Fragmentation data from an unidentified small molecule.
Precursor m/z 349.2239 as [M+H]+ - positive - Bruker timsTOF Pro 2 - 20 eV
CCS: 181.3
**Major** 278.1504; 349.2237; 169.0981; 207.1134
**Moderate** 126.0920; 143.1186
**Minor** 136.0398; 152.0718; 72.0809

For [M+H]+ the neutral molecule weighs 349.2239 - 1.0073 = 348.2166.
Got 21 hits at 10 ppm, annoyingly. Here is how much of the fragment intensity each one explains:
C11H28N10OS -0.6 ppm, 100%
C18H28N4O3 +1.4 ppm, 100%
C13H29ClN8O +3.8 ppm, 100%
C12H29N8O2P +4.3 ppm, 83%
C11H25FN10O2 +5.8 ppm, 83%
Tie-break: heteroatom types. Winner C18H28N4O3 (+1.4 ppm, RDBE 7); runner-up C11H28N10OS needs more element kinds.
Subformula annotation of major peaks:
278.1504 C14H20N3O3+, loss of pyrrolidine (C4H9N)
207.1134 C11H15N2O2+, loss of C7H14N2O
169.0981 C8H13N2O2+, loss of C10H16N2O
152.0718 C8H10NO2+, loss of C10H19N3O
143.1186 C7H15N2O+, loss of C11H14N2O2
136.0398 C7H6NO2+, loss of C11H23N3O
126.0920 C7H12NO+, loss of C11H17N3O2
Q: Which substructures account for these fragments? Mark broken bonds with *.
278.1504 *C(CNC(=O)N1CCC(CC(N)=O)CC1)c1ccco1
207.1134 *C(=O)NCC(c1ccco1)N1CCCC1
169.0981 *C(=O)N1CCC(CC(N)=O)CC1
152.0718 *C(=O)CC1CCN(C(*)=O)CC1
Everything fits NC(=O)CC1CCN(C(=O)NCC(c2ccco2)N2CCCC2)CC1, a C18H28N4O3 molecule.
